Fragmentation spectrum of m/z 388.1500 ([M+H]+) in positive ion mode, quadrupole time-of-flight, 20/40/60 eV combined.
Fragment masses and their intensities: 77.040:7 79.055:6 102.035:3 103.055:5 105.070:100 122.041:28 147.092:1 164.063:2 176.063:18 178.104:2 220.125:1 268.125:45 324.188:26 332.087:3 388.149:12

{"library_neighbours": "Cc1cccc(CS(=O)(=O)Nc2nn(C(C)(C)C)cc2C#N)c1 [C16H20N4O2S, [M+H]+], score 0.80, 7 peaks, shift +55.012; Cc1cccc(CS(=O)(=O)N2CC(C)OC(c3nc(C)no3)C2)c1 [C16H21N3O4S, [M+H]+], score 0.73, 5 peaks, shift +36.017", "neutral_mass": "387.1417", "formula": "C20H22FN3O2S", "precursor_ion": "C20H23FN3O2S+", "fragments": "332.087 C16H15FN3O2S+, 176.063 C9H7FN3+, 105.070 C8H9+", "neutral_losses": "C4H8 (butene) to 332.087", "groups": "sulfone; benzene ring; aryl fluoride", "smiles": "Cc1ccccc1CS(=O)(=O)c1nnc(-c2ccccc2F)n1CC(C)C"}
